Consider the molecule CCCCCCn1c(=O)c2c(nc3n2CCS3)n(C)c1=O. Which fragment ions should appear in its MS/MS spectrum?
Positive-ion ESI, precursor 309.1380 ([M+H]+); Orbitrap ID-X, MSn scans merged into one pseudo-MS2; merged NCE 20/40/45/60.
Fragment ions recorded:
42.034 10
58.995 4
59.990 9
71.990 8
85.969 4
86.006 15
95.013 3
99.001 7
113.017 3
126.012 3
126.024 3
154.043 46
167.015 3
179.039 3
181.054 4
182.038 38
207.034 3
225.044 70
309.138 100
